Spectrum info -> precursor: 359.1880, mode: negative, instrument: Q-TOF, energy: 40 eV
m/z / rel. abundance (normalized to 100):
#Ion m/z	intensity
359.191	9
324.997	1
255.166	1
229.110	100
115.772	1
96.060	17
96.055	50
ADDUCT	[M-H]-
NEUTRAL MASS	360.1950
FRAGMENTS	229.110 C12H13N4O-, 96.055 C4H6N3-
FORMULA	C22H24N4O
RDBE	13
GROUPS	amide, benzene ring, pyridine, pyrazole
SMILES	Cc1cnn(C2CCCc3ccccc32)c1NC(=O)CCc1cccnc1
NAME	N-[4-methyl-1-(1,2,3,4-tetrahydronaphthalen-1-yl)-1H-pyrazol-5-yl]-3-(pyridin-3-yl)propanamide
